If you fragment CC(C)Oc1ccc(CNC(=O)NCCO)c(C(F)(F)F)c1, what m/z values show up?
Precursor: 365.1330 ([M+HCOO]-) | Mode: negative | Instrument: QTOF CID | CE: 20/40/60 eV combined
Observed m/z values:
86.0239 24
149.0278 10
186.0172 4
299.1226 2
319.1269 100
365.1329 4
CCS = 186.8
